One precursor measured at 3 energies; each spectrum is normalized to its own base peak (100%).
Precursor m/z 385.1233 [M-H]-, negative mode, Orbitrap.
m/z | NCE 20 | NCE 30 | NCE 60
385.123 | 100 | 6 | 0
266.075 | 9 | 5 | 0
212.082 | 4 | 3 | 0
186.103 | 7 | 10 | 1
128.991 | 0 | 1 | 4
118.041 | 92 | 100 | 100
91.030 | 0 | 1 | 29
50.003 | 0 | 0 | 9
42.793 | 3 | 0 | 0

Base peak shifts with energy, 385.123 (C20H19ClFN4O-) first, then 118.041 (C6H4N3-) at the top of the ramp.
1. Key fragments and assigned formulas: 118.041 C6H4N3-, 91.030 C5H3N2-
2. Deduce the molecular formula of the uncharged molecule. C20H20ClFN4O
3. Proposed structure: CC(NC(=O)C1CCN(c2ccc(C#N)cn2)CC1)c1ccc(Cl)c(F)c1
